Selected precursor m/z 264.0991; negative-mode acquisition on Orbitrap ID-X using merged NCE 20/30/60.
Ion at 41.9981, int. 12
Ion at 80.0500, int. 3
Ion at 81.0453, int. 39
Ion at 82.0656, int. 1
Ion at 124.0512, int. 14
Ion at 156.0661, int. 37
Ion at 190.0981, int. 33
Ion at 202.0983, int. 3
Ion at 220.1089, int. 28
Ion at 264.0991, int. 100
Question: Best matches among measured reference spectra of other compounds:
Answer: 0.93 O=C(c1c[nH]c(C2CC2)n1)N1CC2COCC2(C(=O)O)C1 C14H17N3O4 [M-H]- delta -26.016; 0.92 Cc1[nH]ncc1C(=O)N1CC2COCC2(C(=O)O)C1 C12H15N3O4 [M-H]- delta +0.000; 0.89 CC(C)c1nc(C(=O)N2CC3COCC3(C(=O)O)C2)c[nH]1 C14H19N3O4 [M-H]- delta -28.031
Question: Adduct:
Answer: [M-H]-
Question: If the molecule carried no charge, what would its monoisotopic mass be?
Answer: 265.1063
Question: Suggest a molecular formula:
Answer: C12H15N3O4
Question: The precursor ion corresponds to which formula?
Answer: C12H14N3O4-
Question: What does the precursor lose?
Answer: CO2 (carbon dioxide) to 220.1089
Question: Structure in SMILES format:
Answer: C12COCC1(C(=O)O)CN(C(=O)c1c[nH]c(C)n1)C2
